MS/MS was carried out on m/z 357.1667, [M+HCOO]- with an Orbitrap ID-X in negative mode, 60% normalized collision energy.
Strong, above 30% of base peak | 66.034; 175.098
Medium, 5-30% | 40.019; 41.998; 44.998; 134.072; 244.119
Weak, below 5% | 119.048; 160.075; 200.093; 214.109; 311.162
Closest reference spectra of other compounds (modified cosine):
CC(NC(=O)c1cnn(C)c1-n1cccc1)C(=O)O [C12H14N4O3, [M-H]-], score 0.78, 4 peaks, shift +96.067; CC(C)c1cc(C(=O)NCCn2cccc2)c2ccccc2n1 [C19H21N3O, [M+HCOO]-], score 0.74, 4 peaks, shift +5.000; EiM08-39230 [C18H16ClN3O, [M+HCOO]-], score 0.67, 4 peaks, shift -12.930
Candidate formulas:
C11H20F4N6 (-0.2 ppm), C9H25N6O4P (+3.2 ppm), C16H20N6O (-4.4 ppm); 13 CHNOPSFCl formulas within 5 ppm
Chemical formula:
C16H20N6O
Assign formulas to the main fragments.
244.119 C12H14N5O-; 175.098 C9H11N4-; 160.075 C8H8N4-; 119.048 C6H5N3-; 66.034 C4H4N-; 41.998 CNO-; 40.019 C2H2N-
Characteristic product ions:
41.998 = cyanate
What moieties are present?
amide; pyrazole
Structure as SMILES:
Cc1nn(C)c(C)c1-c1cc(C(=O)NCCn2cccc2)[nH]n1
